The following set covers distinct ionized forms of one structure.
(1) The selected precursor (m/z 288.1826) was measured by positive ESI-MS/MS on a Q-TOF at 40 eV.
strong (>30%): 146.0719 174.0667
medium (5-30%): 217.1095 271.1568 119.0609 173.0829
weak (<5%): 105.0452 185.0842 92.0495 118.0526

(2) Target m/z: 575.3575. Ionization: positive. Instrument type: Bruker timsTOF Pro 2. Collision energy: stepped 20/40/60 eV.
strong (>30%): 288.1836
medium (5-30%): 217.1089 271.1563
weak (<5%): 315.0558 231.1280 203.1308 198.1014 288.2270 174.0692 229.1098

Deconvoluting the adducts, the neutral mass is 287.1753 from 288.1826 as [M+H]+; 287.1751 from 575.3575 as [2M+H]+.
Formula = C15H21N5O
Fragments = from the [2M+H]+ precursor, 288.1836 C15H22N5O+; 271.1563 C15H19N4O+; 217.1089 C11H13N4O+
Smiles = c1(C(=O)N2CCNC(C)(C)C2)cc(C)nc2c1cnn2C
